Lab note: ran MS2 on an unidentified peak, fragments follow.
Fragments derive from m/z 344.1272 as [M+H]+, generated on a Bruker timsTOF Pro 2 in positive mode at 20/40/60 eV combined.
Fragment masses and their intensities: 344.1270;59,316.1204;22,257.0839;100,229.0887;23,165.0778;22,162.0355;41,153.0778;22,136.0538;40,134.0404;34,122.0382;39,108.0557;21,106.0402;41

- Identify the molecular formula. C15H14FN7O2
- Assigned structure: O=C(Cn1cc(NC(=O)c2cn(-c3ccc(F)cc3)nn2)cn1)NC
